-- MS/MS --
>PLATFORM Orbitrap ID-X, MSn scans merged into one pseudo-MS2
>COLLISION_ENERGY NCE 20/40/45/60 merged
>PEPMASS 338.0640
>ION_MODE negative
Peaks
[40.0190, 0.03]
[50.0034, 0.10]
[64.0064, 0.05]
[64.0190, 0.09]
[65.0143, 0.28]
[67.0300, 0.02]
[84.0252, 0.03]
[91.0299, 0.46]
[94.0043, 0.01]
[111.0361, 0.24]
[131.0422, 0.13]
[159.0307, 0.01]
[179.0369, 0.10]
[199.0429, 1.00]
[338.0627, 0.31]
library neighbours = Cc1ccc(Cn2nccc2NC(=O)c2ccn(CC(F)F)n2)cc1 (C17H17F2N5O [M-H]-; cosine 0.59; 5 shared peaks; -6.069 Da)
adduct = [M-H]-
neutral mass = 339.0714
candidate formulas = C12H11F2N7OS (-0.3 ppm), C7H14F4N5O4P (-2.0 ppm), C11H21ClF3NOS2 (+2.2 ppm), C9H17F4N3O2S2 (+4.3 ppm); 48 CHNOPSFCl formulas within 5 ppm
formula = C12H11F2N7OS
fragments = 131.0422 C5H5F2N2-, 111.0361 C5H4FN2-, 91.0299 C5H3N2-, 65.0143 C3HN2-, 50.0034 C3N-
groups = amide; pyrazole
smiles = Cn1cc(-c2nsc(NC(=O)c3ccn(CC(F)F)n3)n2)cn1
